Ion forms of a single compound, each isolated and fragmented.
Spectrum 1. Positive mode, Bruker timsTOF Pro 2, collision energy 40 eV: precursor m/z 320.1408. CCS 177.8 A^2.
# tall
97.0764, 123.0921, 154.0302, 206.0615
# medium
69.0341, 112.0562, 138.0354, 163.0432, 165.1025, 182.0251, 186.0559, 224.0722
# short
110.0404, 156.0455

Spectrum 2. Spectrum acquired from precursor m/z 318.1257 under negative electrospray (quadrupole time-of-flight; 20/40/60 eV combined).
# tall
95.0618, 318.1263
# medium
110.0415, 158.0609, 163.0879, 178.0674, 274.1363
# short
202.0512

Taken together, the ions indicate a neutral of 319.1335 from 320.1408 as [M+H]+; 319.1330 from 318.1257 as [M-H]-.
1. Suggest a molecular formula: C16H18FN3O3
2. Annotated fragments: from the [M-H]- precursor, 274.1363 C15H17FN3O-, 163.0879 C9H11N2O-, 158.0609 C10H8NO-, 110.0415 C6H5FN-, 95.0618 C5H7N2-
3. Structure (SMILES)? Cc1cc(C)n(C(C)CC(=O)Nc2cc(C(=O)O)ccc2F)n1
